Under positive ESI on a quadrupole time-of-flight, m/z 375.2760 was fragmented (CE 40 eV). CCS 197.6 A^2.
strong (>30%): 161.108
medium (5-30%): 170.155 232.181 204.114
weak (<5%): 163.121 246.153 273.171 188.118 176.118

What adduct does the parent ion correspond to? [M+H]+. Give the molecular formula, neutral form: C21H34N4O2. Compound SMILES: CC1CN(C(C(=O)NCc2ccc(N3CCCC3)nc2)C(C)C)CC(C)O1.
